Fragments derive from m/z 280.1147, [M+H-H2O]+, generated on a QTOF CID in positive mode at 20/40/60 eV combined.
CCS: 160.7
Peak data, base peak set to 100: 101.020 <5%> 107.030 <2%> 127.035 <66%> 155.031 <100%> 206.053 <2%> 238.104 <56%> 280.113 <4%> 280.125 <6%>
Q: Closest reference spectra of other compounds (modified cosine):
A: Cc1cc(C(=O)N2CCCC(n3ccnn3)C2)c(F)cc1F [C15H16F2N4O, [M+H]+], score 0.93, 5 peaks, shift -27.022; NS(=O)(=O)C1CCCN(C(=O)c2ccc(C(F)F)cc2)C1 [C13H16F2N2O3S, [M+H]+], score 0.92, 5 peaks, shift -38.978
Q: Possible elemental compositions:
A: C15H17F2NO3 (+1.1 ppm), C13H19F4NS (+1.9 ppm), C18H19NOS (-2.5 ppm); 27 CHNOPSFCl formulas within 10 ppm
Q: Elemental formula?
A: C15H17F2NO3
Q: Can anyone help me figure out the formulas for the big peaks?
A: 238.104 C13H14F2NO+, 155.031 C8H5F2O+, 127.035 C7H5F2+
Q: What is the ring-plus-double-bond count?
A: 7
Q: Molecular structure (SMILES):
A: O=C(O)CC1CCCCN1C(=O)c1ccc(C(F)F)cc1
Q: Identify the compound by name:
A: 2-{1-[4-(difluoromethyl)benzoyl]piperidin-2-yl}acetic acid
